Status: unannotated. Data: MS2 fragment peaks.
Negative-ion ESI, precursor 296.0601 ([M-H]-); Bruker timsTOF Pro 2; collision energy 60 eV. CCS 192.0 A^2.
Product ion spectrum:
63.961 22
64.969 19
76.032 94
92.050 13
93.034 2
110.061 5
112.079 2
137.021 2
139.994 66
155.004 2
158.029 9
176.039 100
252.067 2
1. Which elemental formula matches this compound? C13H15NO5S
2. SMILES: O=C(O)c1ccc(S(=O)(=O)NC2CC3CCC2O3)cc1
